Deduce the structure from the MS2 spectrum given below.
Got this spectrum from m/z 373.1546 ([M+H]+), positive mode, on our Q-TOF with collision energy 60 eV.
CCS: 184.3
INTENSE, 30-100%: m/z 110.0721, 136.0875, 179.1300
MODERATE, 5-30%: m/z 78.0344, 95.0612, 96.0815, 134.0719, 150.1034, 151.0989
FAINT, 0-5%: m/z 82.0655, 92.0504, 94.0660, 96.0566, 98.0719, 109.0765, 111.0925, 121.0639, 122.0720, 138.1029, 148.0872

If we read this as [M+H]+, the neutral should be 373.1546 - 1.0073 = 372.1473 Da.
96 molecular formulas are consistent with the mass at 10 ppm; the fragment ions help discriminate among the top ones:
C23H20N2O3 -0.2 ppm, 100%
C15H21F5N2O3 +0.2 ppm, 100%
C13H18F2N8O3 +0.9 ppm, 100%
C11H20F4N8S +1.5 ppm, 100%
C18H21ClN6O +2.1 ppm, 100%
Tie-break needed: C18H21ClN6O = C23H20N2O3 on fragment coverage. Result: C18H21ClN6O (+2.1 ppm, RDBE 11).
Annotated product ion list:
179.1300 C9H15N4+, loss of C9H7ClN2O
150.1034 C8H12N3+, loss of C10H10ClN3O
136.0875 C7H10N3+, loss of C11H12ClN3O
134.0719 C7H8N3+, loss of C11H14ClN3O
110.0721 C5H8N3+, loss of C13H14ClN3O
96.0815 C6H10N+, loss of C12H12ClN5O
95.0612 C5H7N2+, loss of C13H15ClN4O
Annotated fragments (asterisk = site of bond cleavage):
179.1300 *CN1CCCC(c2n[nH]c(C)n2)C1
150.1034 *CCCC(C*)c1n[nH]c(C)n1
96.0815 *CN1CCCC(*)C1
Confirmed: c1cc(Cl)ccc1-c1noc(CCN2CCCC(c3n[nH]c(C)n3)C2)n1 (C18H21ClN6O).
